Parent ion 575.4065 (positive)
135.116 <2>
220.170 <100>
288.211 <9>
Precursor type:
[2M+H]+
Monoisotopic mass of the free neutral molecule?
287.1998
Deduce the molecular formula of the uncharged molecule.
C17H25N3O
Structure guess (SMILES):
O=C(NCCCn1ccnc1)C12CC3CC(CC(C3)C1)C2
Which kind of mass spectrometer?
Bruker timsTOF Pro 2
Energy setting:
60 eV
CCS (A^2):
249.6
